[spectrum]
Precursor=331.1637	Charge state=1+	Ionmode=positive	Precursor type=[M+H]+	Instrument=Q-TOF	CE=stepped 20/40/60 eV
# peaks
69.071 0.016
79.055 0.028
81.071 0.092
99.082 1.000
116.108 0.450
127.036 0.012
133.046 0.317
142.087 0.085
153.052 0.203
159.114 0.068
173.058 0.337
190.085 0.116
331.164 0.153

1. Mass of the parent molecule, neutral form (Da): 330.1555
2. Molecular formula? C16H21F3N2O2
3. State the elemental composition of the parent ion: C16H22F3N2O2+
4. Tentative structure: FC(F)(F)c1ccc(C(C)NC(=O)NCC2CCOCC2)cc1
